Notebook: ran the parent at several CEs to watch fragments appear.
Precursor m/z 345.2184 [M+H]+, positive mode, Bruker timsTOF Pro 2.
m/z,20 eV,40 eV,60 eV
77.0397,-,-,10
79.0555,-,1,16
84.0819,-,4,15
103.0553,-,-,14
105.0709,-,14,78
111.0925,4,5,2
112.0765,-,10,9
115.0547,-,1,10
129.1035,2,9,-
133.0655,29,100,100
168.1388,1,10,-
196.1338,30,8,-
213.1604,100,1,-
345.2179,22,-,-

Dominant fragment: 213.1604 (C11H21N2O2+) at low energy, 133.0655 (C9H9O+) at high energy.
FRAGMENTS: 213.1604 C11H21N2O2+; 196.1338 C11H18NO2+; 133.0655 C9H9O+; 105.0709 C8H9+; 103.0553 C8H7+; 84.0819 C5H10N+; 79.0555 C6H7+
FORMULA: C20H28N2O3
SMILES: CC(C)(C)C(=O)N1CCCC(C(=O)NC2CCc3c(O)cccc32)C1
